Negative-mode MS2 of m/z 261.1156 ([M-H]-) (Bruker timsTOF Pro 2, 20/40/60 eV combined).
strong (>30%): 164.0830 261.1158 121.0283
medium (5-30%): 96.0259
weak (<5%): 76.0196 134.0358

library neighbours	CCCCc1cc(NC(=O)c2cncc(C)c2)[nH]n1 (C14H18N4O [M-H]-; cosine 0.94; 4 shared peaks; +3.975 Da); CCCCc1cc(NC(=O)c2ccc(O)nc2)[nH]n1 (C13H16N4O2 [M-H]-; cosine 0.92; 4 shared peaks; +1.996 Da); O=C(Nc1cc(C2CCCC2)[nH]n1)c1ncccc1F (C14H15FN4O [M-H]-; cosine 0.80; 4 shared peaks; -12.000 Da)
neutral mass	262.1230
candidate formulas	C13H15FN4O (-0.4 ppm), C8H15F5N4 (+4.5 ppm), C12H19FO5 (+4.7 ppm), C7H17F3N4O3 (-9.2 ppm), C13H20F2OS (+9.9 ppm); 16 CHNOPSFCl formulas within 10 ppm
formula	C13H15FN4O
fragments	164.0830 C8H10N3O-, 121.0283 C5H3N3O-, 96.0259 C5H3FN-, 76.0196 C5H2N-
smiles	CCCCc1cc(NC(=O)c2cncc(F)c2)[nH]n1
